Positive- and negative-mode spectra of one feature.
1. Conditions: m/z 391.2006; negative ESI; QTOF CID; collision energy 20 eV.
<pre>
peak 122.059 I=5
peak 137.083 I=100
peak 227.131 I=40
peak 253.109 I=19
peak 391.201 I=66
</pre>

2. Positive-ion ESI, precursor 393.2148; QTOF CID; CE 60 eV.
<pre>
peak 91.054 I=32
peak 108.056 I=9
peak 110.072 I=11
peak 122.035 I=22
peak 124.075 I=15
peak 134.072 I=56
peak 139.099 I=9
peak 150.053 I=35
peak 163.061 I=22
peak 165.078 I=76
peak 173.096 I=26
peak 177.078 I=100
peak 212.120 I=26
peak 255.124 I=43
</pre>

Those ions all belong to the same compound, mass 392.2079 from 391.2006 as [M-H]-; 392.2075 from 393.2148 as [M+H]+.
1. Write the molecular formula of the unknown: C20H24N8O
2. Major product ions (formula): from the [M+H]+ precursor, 255.124 C14H15N4O+, 177.078 C8H9N4O+, 165.078 C7H9N4O+, 134.072 C7H8N3+, 91.054 C7H7+
3. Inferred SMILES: CN(C)c1ncc(NC(=O)NC2CCc3nnc(Cc4ccccc4)n3C2)cn1
